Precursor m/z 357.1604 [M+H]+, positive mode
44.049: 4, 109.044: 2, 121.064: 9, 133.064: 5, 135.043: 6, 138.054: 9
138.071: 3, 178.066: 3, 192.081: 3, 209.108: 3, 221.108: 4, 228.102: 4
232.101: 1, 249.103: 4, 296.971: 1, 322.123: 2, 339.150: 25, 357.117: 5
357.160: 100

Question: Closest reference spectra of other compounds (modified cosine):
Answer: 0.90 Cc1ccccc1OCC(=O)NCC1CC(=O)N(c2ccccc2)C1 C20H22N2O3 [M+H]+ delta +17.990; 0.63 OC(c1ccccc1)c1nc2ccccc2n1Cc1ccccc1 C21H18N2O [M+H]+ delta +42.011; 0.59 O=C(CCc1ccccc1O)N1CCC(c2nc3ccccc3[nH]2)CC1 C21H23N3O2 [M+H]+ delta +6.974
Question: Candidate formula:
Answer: C20H21FN2O3
Question: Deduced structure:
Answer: Cc1ccc(OCC(=O)NCC2CC(=O)N(c3ccc(F)cc3)C2)cc1
Question: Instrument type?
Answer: Orbitrap ID-X
Question: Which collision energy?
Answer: NCE 20
